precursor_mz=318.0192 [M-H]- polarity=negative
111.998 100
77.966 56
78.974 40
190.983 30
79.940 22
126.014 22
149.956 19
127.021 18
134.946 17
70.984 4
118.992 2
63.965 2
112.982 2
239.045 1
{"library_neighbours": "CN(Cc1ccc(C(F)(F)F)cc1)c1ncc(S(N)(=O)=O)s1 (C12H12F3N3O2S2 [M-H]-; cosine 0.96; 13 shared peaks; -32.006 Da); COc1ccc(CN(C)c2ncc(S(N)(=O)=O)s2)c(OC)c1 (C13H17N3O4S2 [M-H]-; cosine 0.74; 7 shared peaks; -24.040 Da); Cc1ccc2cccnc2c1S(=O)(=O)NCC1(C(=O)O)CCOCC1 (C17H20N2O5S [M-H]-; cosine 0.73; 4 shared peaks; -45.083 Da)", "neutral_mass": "319.0261", "formula": "C11H11F2N3O2S2", "groups": "sulfonamide; benzene ring; thiazole; aryl fluoride", "smiles": "CN(Cc1ccc(F)c(F)c1)c1ncc(S(N)(=O)=O)s1", "instrument": "Bruker timsTOF Pro 2", "collision_energy": "40 eV", "ccs": "173.9"}
